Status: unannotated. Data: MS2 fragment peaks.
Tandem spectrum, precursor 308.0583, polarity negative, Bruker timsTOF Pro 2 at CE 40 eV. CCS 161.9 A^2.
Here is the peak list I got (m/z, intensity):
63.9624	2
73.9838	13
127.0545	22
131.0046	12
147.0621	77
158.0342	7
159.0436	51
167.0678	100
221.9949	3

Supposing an [M-H]- ion, M works out to 308.0583 + 1.0073 = 309.0656 Da.
57 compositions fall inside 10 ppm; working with C12H14F3NO3S (+3.0 ppm; RDBE 5).
Fragment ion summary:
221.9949 C11H4F2OS-, loss of CH9FNO2
159.0436 C8H6F3-, loss of C4H7NO3S
158.0342 C8H5F3-, loss of C4H8NO3S
131.0046 C4H5NO2S-, loss of C8H8F3O
73.9838 C2H2OS-, loss of C10H11F3NO2
Structural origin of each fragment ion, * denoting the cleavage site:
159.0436 *Cc1cccc(C(F)(F)F)c1
158.0342 *Cc1cccc(C(F)(F)F)c1
Identity: N-methyl-2-{[3-(trifluoromethyl)phenyl]methanesulfonyl}propanamide, C12H14F3NO3S, structure CNC(=O)C(C)S(=O)(=O)Cc1cccc(C(F)(F)F)c1.
